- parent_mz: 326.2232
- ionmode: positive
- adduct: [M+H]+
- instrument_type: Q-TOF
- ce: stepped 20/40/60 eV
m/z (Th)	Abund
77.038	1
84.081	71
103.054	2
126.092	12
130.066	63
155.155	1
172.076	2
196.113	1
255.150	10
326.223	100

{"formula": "C20H27N3O", "smiles": "O=C(CCc1c[nH]c2ccccc12)N1CCCC(N2CCCC2)C1", "name": "3-(1H-indol-3-yl)-1-[3-(pyrrolidin-1-yl)piperidin-1-yl]propan-1-one"}
